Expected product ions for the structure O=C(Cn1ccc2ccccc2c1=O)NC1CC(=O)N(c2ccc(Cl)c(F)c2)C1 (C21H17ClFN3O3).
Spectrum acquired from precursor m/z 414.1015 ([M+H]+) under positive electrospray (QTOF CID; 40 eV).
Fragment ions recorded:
{158.060, 1.00} "C10H8NO+", {128.050, 0.27} "C9H6N+", {186.055, 0.24} "C11H8NO2+"
